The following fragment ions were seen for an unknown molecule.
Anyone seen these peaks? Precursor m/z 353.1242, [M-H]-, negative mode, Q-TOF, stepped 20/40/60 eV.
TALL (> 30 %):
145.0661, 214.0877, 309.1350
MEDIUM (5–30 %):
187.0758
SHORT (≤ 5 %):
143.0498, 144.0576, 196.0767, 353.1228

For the [M-H]- case the neutral comes to 353.1242 + 1.0073 = 354.1315 Da.
80 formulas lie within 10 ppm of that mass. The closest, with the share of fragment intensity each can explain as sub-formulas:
C11H15FN10O3 +0.6 ppm, 100%
C12H19N8O3P -0.8 ppm, 100%
C18H18N4O4 -3.8 ppm, 100%
C14H14N10O2 +3.8 ppm, 100%
C18H18N4O4 or C14H14N10O2? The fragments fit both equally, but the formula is C18H18N4O4 (-3.8 ppm, RDBE 12).
Product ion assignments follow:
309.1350 C17H17N4O2-, loss of carbon dioxide (CO2)
214.0877 C13H12NO2-, loss of C5H5N3O2
187.0758 C12H11O2-, loss of C6H6N4O2
145.0661 C10H9O-, loss of C8H8N4O3
The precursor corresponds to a C18H18N4O4 species with structure Cc1cc2occ(C(=O)N3Cc4nnc(C)n4CC3C(=O)O)c2cc1C.
